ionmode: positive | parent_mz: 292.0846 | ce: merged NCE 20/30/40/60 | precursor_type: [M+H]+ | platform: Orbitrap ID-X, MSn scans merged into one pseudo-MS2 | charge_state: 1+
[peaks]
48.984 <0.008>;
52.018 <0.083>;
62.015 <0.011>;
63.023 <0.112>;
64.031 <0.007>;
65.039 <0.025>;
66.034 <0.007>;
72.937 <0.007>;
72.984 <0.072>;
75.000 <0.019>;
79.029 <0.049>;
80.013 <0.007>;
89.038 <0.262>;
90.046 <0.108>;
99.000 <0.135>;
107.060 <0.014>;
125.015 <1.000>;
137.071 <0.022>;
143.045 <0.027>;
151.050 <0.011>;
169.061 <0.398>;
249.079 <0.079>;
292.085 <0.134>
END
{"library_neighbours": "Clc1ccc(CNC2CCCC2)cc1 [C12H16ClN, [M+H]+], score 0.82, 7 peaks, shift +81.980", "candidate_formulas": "C13H14N3O3P (+0.2 ppm), C14H14ClN3O2 (-0.4 ppm), C9H15Cl2N7 (+2.5 ppm); 20 CHNOPSFCl formulas within 5 ppm", "formula": "C14H14ClN3O2", "fragments": "125.015 C7H6Cl+, 90.046 C7H6+, 89.038 C7H5+, 79.029 C4H3N2+", "diagnostic_ions": "125.015 = chlorobenzyl", "rdbe": "9", "smiles": "C(=O)(NCc1ccc(Cl)cc1)c1cn2c(n1)COCC2"}
